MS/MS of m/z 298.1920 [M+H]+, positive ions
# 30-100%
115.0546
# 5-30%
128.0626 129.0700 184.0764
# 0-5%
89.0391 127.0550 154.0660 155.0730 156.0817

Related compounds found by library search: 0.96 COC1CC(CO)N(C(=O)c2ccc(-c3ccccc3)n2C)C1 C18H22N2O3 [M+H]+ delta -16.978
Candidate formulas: C10H25ClFN7 (+1.1 ppm), C18H23N3O (+2.1 ppm), C8H24FN9S (-4.1 ppm); 15 CHNOPSFCl formulas within 10 ppm
Molecular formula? C18H23N3O
Which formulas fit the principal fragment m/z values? 184.0764 C12H10NO+; 156.0817 C11H10N+
Top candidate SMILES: CNC1CCCN(C(=O)c2ccc(-c3ccccc3)n2C)C1
Instrument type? Bruker timsTOF Pro 2
Collision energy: 60 eV
Collision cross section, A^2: 177.3
